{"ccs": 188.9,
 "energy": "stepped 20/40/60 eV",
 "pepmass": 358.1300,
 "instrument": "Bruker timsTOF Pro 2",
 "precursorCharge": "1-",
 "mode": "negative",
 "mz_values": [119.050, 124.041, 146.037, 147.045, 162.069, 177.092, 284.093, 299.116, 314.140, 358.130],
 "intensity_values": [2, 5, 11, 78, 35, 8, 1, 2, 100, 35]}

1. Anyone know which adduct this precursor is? [M-H]-
2. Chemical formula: C19H21NO6
3. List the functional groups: carboxylic acid, amide, methoxy, benzene ring, furan
4. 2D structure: COc1cc2c(cc1OC)C(CC(=O)O)N(C(=O)c1ccoc1C)CC2
